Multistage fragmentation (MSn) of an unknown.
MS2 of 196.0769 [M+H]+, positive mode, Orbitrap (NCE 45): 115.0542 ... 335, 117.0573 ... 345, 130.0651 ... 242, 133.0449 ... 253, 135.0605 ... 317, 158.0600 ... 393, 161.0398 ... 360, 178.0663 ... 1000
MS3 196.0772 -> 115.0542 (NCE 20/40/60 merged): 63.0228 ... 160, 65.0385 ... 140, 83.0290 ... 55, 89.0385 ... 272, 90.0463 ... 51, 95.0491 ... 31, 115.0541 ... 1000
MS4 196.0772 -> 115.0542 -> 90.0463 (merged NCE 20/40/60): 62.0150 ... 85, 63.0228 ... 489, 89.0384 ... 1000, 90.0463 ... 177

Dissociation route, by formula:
C10H11FNO2+ -(CH4FNO2)-> C9H7+ -(C2H)-> C7H6+
Proposed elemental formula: C10H10FNO2. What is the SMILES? O=C(O)c1ccc(F)c2c1CNCC2.
